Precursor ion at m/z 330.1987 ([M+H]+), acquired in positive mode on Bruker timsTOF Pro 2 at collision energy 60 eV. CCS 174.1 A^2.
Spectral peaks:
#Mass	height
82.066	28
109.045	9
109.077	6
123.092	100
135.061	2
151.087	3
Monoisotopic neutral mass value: 329.1903. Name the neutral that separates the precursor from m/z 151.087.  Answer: C11H14FN. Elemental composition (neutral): C19H24FN3O. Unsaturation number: 9. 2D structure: Cc1nn(C)c(C)c1CC(=O)N1CCCC1Cc1cccc(F)c1.
